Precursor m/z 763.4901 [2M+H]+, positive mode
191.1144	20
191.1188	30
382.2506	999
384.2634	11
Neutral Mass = 381.2416
Formula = C23H31N3O2
Fragments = 382.2506 C23H32N3O2+; 191.1188 C11H15N2O+
Smiles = CCCN(CC)c1ccc(C(=O)N2CCCC(CO)(c3ccccc3)C2)cn1
Instrument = Bruker timsTOF Pro 2
Collision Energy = 40 eV
Ccs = 281.9
